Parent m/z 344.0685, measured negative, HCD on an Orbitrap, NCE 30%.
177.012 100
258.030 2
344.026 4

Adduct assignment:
[M-H]-
Monoisotopic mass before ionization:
345.0759
What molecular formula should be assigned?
C14H14F3N3O2S
What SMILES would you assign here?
CC(Cn1nc(-c2cccs2)ccc1=O)C(=O)NCC(F)(F)F
